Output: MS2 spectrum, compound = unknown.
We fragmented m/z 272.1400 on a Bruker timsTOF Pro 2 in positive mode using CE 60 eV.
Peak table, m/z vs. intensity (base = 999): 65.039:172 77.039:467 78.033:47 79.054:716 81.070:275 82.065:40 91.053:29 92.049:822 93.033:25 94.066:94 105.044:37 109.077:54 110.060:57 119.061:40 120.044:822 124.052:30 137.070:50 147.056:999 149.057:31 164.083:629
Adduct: [M+H]+
Formula: C15H17N3O2
Smiles: c1(NC(=O)C2CC2C2CC2)ncnc2oc(C)c(C)c12
